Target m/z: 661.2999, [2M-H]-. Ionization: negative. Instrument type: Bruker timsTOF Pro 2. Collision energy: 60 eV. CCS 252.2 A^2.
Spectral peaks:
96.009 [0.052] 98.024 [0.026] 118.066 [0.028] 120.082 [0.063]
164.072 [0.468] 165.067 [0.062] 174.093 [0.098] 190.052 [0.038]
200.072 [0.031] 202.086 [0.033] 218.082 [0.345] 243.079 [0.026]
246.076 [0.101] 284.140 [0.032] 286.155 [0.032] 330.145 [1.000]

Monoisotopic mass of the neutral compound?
331.1532
Molecular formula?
C17H21N3O4
Elucidated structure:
CC(C)c1noc(CCC(=O)Nc2cccc(CCC(=O)O)c2)n1
